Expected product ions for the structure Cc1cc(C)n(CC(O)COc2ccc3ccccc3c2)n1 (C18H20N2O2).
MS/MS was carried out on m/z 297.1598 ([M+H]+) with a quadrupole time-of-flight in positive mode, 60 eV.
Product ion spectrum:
<mz>165.0704 155.0855 153.1029 153.0704 152.0626 137.1077 135.0921 129.0692 128.0618 127.0546 123.0923 115.0545 109.0763 97.0763 95.0604 82.0651 80.0492 79.0544 77.0385 68.0494</mz>
<I>5 3 8 9 4 6 13 8 15 28 3 13 100 18 6 6 3 3 4 5</I>
<assignment>"C13H9+" "C12H11+" "C8H13N2O+" "C12H9+" "C12H8+" "C8H13N2+" "C8H11N2+" "C10H9+" "C10H8+" "C10H7+" "C7H11N2+" "C9H7+" "C6H9N2+" "C5H9N2+" "C5H7N2+" "" "C5H6N+" "" "C6H5+" ""</assignment>
